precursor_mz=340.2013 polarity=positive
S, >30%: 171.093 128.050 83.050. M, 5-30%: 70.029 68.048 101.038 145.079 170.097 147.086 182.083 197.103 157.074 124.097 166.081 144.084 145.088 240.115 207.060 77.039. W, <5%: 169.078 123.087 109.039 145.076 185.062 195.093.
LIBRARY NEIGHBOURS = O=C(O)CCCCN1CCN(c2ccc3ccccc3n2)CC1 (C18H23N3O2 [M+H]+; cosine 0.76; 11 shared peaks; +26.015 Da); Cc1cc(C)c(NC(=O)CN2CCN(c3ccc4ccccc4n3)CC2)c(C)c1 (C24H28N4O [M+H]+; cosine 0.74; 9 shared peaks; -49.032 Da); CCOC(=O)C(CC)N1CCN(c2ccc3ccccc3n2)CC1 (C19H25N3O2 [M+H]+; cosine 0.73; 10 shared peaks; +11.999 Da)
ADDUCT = [M+H]+
FORMULA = C20H25N3O2
FRAGMENTS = 240.115 C14H14N3O+, 182.083 C12H10N2+, 171.093 C11H11N2+, 170.097 C12H12N+, 128.050 C9H6N+, 83.050 C5H7O+, 77.039 C6H5+, 70.029 C3H4NO+
DIAGNOSTIC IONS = 77.039 = phenyl
RDBE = 10
GROUPS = amide; benzene ring; pyridine; piperazine
SMILES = CC1CC(C(=O)N2CCN(c3ccc4ccccc4n3)CC2)C(C)O1
INSTRUMENT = Bruker timsTOF Pro 2
COLLISION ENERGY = 60 eV
CCS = 182.7
